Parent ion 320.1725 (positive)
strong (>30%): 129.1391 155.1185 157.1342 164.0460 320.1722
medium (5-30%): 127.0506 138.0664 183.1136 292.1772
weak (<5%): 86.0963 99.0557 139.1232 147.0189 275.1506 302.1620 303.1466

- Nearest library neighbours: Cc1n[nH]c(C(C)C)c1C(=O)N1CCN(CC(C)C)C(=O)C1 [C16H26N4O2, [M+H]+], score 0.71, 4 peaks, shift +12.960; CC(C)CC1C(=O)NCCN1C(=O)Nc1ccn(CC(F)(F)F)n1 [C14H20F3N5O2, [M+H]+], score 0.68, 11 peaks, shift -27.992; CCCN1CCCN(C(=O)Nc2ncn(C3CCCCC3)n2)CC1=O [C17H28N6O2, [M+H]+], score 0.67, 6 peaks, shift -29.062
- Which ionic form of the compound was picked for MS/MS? [M+H]+
- Calculate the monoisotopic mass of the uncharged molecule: 319.1644
- Formula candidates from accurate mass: C15H21N5O3 (+2.5 ppm), C15H24ClF2N3 (+8.0 ppm), C12H22F5N3O (-9.6 ppm); 20 CHNOPSFCl formulas within 10 ppm
- Elemental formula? C15H21N5O3
- Assigned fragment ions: 292.1772 C14H22N5O2+, 164.0460 C7H6N3O2+, 157.1342 C8H17N2O+, 155.1185 C8H15N2O+, 129.1391 C7H17N2+
- Characteristic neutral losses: CO (carbon monoxide) to 292.1772
- Compound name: N-(6-carbamoylpyridin-2-yl)-2-(2-methylpropyl)-3-oxopiperazine-1-carboxamide
- Structure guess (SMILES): CC(C)CC1C(=O)NCCN1C(=O)Nc1cccc(C(N)=O)n1
- MS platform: Bruker timsTOF Pro 2
- Which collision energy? 20 eV
- CCS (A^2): 179.9
